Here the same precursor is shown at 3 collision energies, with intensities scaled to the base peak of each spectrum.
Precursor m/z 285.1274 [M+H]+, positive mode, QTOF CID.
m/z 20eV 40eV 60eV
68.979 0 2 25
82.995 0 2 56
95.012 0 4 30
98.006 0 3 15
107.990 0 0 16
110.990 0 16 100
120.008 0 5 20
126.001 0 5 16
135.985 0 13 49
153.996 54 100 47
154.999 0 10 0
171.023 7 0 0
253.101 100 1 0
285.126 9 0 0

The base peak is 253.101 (C12H17N2O2S+) when the collision energy is low and 110.990 (C5H3OS+) when it is high.
{"formula": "C13H20N2O3S", "smiles": "CCCCC(COC)NC(=O)c1cc(C(N)=O)cs1", "name": "N2-(1-methoxyhexan-2-yl)thiophene-2,4-dicarboxamide"}
